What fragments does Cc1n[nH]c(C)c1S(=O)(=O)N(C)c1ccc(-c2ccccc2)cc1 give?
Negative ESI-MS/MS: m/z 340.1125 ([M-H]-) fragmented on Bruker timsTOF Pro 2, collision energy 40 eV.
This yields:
strong, 30-100%: [94.0543 / 158.0156]
medium, 5-30%: [110.0491]
CCS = 182.6
